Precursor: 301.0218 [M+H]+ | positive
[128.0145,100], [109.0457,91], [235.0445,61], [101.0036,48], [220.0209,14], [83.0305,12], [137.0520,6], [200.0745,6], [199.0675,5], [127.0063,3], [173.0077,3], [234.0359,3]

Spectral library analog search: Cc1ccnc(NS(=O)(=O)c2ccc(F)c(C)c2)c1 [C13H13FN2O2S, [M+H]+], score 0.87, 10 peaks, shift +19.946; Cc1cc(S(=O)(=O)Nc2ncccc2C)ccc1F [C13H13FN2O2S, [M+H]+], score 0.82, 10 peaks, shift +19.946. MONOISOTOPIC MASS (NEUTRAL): 300.0136. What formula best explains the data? C12H10ClFN2O2S. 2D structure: Cc1cc(S(=O)(=O)Nc2ccc(Cl)cn2)ccc1F. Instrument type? Bruker timsTOF Pro 2. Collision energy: 40 eV. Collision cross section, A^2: 164.5.
